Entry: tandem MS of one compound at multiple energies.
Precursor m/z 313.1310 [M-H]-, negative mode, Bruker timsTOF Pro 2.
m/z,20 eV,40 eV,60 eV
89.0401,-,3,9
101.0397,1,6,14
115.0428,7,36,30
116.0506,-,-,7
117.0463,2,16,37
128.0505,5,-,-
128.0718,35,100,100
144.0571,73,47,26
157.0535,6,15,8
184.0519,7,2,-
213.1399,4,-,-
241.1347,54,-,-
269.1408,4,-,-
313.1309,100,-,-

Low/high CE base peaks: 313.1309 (C16H17N4O3-) / 128.0718 (C6H10NO2-).
Fragments: 144.0571 C8H6N3-; 128.0718 C6H10NO2-
Formula: C16H18N4O3
Smiles: O=C(Cn1cc(-c2ccccc2)nn1)N1CCCC1(C)C(=O)O
